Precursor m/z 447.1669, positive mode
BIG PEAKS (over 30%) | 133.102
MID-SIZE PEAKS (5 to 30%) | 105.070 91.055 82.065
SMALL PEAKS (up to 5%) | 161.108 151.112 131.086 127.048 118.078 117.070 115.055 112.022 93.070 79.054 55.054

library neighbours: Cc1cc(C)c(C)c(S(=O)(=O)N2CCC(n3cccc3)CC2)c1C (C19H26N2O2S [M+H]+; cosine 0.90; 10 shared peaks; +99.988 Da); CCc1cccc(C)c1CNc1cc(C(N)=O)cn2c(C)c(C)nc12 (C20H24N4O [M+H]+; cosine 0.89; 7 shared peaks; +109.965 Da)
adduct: [M+H]+
formula: C19H25F3N4O3S
precursor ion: C19H26F3N4O3S+
fragments: 82.065 C5H8N+
smiles: Cc1cc(C)c(C)c(S(=O)(=O)N2CCC(n3nc(C(F)(F)F)n(C)c3=O)CC2)c1C
instrument: Orbitrap ID-X
collision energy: NCE 60
